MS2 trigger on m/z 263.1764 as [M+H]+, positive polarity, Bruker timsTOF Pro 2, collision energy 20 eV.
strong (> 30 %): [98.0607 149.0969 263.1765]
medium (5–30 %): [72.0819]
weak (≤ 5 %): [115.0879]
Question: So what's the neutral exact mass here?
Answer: 262.1681
Question: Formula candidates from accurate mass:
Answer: C12H23FN2O3 (-0.6 ppm), C15H22N2O2 (+3.8 ppm), C12H26N2O2S (-9.1 ppm), C8H19FN8O (+9.7 ppm); 8 CHNOPSFCl formulas within 10 ppm
Question: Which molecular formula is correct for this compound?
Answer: C15H22N2O2
Question: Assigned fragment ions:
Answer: 149.0969 C10H13O+, 98.0607 C5H8NO+, 72.0819 C4H10N+
Question: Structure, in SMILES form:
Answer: Cc1cc(CCNC(=O)N2CCCC2)cc(C)c1O
